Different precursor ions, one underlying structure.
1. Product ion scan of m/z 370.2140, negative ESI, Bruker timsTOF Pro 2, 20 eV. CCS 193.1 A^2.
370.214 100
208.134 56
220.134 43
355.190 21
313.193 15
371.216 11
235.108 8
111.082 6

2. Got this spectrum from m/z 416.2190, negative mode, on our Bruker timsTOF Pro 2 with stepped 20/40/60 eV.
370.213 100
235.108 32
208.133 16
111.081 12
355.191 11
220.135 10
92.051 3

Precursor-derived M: 371.2213 from 370.2140 as [M-H]-, 371.2208 from 416.2190 as [M+HCOO]-.
{"formula": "C21H29N3O3", "fragments": "from the [M+HCOO]- precursor, 370.213 C21H28N3O3-; 235.108 C12H15N2O3-; 220.135 C13H18NO2-; 208.133 C12H18NO2-; 111.081 C7H11O-", "smiles": "C=C(C)C1OCCC1CNC(=O)N(C)C1CCCN(c2ccccc2)C1=O"}
